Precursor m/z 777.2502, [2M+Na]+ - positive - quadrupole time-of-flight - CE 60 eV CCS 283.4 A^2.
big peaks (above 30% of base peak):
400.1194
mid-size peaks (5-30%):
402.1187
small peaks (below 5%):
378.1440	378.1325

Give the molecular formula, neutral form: C19H23NO5S. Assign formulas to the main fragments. 400.1194 C19H23NNaO5S+.
